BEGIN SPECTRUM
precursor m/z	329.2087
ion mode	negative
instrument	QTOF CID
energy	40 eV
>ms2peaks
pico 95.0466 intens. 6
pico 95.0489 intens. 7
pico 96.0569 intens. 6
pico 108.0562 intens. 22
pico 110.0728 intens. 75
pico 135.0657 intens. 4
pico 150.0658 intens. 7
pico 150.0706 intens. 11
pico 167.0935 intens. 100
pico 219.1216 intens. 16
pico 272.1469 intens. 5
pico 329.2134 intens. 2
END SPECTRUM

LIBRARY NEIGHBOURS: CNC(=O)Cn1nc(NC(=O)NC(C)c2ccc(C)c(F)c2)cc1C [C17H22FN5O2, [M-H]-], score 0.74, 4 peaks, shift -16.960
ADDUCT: [M-H]-
FORMULA: C17H26N6O
FRAGMENTS: 167.0935 C7H11N4O-; 150.0658 C7H8N3O-; 110.0728 C5H8N3-; 108.0562 C5H6N3-; 95.0489 C6H7O-
SMILES: Cc1cc(NC(=O)CN2CCCC2c2c(C)nn(C)c2C)n(C)n1
